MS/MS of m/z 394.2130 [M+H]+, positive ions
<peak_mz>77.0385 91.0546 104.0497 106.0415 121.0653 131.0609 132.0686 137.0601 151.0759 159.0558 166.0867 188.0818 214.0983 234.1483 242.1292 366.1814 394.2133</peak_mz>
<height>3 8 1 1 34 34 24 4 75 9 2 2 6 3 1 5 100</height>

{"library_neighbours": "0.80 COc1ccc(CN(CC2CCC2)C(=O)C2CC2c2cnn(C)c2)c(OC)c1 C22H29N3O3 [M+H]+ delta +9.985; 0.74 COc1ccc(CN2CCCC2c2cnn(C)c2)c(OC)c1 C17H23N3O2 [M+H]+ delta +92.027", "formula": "C23H27N3O3", "precursor_ion": "C23H28N3O3+", "fragments": "151.0759 C9H11O2+, 131.0609 C8H7N2+, 121.0653 C8H9O+", "smiles": "COc1ccc(CN(CC2CCC2)C(=O)Cc2c[nH]c3ncccc23)c(OC)c1", "instrument": "Bruker timsTOF Pro 2", "collision_energy": "stepped 20/40/60 eV", "ccs": "203.3"}
